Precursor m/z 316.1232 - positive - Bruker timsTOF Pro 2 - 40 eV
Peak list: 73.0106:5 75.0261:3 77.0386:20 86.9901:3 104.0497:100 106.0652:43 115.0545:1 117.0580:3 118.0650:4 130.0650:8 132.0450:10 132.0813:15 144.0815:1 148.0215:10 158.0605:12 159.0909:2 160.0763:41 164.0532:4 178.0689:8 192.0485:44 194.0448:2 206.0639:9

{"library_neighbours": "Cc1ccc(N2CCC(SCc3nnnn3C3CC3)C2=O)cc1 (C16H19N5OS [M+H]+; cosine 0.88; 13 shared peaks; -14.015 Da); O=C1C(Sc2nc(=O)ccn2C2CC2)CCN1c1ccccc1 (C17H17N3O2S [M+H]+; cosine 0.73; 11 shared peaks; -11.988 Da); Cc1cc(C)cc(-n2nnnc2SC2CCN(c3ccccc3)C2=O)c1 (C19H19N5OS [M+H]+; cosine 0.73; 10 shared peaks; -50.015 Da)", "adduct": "[M+H]+", "formula": "C15H17N5OS", "fragments": "192.0485 C10H10NOS+, 106.0652 C7H8N+, 104.0497 C7H6N+", "smiles": "O=C1C(SCc2nnnn2C2CC2)CCN1c1ccccc1"}
